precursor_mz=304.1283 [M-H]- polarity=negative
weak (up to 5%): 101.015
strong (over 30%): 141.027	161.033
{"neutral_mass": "305.1351", "candidate_formulas": "C13H18F3N3O2 (+1.5 ppm), C10H19F4N3O3 (-2.2 ppm), C18H21ClFN (+3.0 ppm), C16H17F2N3O (+5.3 ppm); 25 CHNOPSFCl formulas within 10 ppm", "formula": "C13H18F3N3O2", "precursor_ion": "C13H17F3N3O2-", "fragments": "161.033 C6H4F3N2-; 141.027 C6H3F2N2-; 101.015 C6HN2-", "smiles": "CC(C)(C)C(CO)NC(=O)Nc1ccc(C(F)(F)F)nc1", "instrument": "Bruker timsTOF Pro 2", "collision_energy": "40 eV", "ccs": "170.7"}
